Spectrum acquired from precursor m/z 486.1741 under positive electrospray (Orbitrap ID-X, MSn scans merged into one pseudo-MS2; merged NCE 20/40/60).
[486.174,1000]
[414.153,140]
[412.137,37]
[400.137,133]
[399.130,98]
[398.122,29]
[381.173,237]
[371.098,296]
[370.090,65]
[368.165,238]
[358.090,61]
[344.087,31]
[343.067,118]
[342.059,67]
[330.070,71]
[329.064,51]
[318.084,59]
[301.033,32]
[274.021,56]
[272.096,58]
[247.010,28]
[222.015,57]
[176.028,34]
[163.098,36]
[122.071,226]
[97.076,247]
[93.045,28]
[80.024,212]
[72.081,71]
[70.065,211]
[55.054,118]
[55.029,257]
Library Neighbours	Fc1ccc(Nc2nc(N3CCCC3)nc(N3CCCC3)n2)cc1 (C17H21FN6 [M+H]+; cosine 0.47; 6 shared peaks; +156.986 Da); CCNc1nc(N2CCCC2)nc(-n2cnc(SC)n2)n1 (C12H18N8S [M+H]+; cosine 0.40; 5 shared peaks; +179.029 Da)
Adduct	[M+H]+
Neutral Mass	485.1668
Candidate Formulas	C22H27N7O2S2 (+0.1 ppm), C20H26F6N3O2P (+0.3 ppm), C18H32NO12P (+1.3 ppm), C23H30Cl2F5N (-1.5 ppm), C16H32ClN7O4S2 (+4.6 ppm); 151 CHNOPSFCl formulas within 5 ppm
Formula	C22H27N7O2S2
Fragments	414.153 C19H24N7S2+; 368.165 C18H22N7S+; 70.065 C4H8N+
Smiles	CCOC(=O)CSc1nc2ccc(Nc3nc(N4CCCC4)nc(N4CCCC4)n3)cc2s1
